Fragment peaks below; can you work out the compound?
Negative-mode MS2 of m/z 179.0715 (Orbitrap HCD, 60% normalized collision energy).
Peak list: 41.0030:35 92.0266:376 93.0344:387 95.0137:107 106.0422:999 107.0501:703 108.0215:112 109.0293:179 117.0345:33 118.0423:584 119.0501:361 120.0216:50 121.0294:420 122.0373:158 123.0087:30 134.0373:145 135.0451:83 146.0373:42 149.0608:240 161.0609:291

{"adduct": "[M-H]-", "formula": "C10H12O3", "smiles": "CC(=O)c1ccc(O)c(CCO)c1"}
